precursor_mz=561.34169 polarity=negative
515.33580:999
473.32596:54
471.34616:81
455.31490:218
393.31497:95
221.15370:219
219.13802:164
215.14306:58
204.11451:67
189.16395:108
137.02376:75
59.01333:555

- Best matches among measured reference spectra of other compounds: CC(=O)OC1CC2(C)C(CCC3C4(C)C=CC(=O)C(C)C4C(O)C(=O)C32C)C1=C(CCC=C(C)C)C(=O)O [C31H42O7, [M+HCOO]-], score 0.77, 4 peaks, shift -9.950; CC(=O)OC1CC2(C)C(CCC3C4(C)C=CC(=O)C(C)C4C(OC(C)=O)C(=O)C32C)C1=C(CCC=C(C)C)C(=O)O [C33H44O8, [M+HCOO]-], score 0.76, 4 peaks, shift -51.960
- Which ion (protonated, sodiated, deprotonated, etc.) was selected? [M+HCOO]-
- Candidate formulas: C25H49FN6S2 (-1.8 ppm), C31H48O6 (-3.1 ppm), C27H45ClN8 (-4.0 ppm), C32H52OS2 (-4.8 ppm); 54 CHNOPSFCl formulas within 5 ppm
- Top-ranked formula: C31H48O6
- Which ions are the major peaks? 515.33580 C31H47O6-, 471.34616 C30H47O4-, 455.31490 C29H43O4-, 393.31497 C28H41O-, 221.15370 C14H21O2-, 219.13802 C14H19O2-, 189.16395 C14H21-, 59.01333 C2H3O2-
- Compound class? Lipids and lipid-like molecules > Steroids and steroid derivatives > Steroid esters
- NPClassifier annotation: Terpenoids > Triterpenoids > Fusidane triterpenoids
- Contained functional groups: carboxylic acid, ester, alcohol, steroid-type tetracycle, prenyl
- SMILES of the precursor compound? CC(=O)OC1CC2(C)C(CC(O)C3C4(C)CCC(O)C(C)C4CCC32C)C1=C(CCC=C(C)C)C(=O)O
- Best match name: fusidic acid
- From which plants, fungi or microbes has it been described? Escherichia coli
- Instrument: Orbitrap ID-X
- Which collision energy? stepped or merged NCE 15/20/60
